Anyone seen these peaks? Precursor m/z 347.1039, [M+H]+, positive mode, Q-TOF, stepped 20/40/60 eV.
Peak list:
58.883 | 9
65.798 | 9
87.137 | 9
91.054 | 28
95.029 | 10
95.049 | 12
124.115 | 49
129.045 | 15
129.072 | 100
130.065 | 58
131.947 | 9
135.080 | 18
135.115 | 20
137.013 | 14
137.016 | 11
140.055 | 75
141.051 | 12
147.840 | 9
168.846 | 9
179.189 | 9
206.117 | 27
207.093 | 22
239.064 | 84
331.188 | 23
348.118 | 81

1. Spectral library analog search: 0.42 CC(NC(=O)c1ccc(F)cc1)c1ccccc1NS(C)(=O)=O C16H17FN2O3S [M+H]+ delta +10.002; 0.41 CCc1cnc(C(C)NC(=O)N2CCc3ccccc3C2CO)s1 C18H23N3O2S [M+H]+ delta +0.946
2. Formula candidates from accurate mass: C15H17F3N2O2S (+1.0 ppm), C12H18F4N2O3S (-2.3 ppm), C17H18N2O4S (-6.1 ppm), C15H23ClN2OS2 (+7.5 ppm); 101 CHNOPSFCl formulas within 10 ppm
3. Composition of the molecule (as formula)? C15H17F3N2O2S
4. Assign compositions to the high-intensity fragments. 141.051 C8H7F2+, 91.054 C7H7+
5. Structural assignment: CN(C(C)(C#N)C1CC1)S(=O)(=O)c1ccc(CC(F)(F)F)cc1
